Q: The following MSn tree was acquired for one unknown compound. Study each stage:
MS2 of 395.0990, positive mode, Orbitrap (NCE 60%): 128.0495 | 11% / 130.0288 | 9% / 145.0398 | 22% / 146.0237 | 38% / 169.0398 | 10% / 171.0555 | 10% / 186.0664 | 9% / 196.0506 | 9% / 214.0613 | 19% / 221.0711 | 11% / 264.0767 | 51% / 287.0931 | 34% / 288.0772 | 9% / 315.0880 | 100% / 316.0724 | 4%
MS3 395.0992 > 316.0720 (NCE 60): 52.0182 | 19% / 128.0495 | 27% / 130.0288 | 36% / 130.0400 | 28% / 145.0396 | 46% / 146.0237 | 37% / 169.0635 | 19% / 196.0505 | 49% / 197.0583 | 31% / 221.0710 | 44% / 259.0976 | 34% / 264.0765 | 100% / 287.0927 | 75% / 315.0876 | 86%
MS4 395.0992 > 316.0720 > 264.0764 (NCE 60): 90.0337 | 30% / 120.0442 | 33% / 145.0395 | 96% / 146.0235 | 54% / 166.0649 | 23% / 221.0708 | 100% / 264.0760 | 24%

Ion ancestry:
C19H15N4O6+ -(CH5NO3)-> C18H10N3O3+ -(C3O)-> C15H10N3O2+
- Ion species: [M+H]+
- Elemental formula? C19H14N4O6
- What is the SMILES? O=C(O)c1cc(Nc2ccccc2C(=O)O)nc(Nc2ccccc2C(=O)O)n1
